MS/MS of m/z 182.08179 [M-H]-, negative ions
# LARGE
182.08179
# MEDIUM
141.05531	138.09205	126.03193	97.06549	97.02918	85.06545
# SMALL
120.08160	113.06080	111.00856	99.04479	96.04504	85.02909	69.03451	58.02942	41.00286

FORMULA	C9H13NO3
PRECURSOR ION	C9H12NO3-
FRAGMENTS	138.09205 C8H12NO-; 120.08160 C8H10N-; 69.03451 C4H5O-; 41.00286 C2HO-
SMILES	Cc1noc(C)c1CC(C)C(=O)O
NAME	3-(dimethyl-1,2-oxazol-4-yl)-2-methylpropanoic acid
INSTRUMENT	Orbitrap ID-X, MSn scans merged into one pseudo-MS2
COLLISION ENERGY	NCE 20/30/40/60 merged
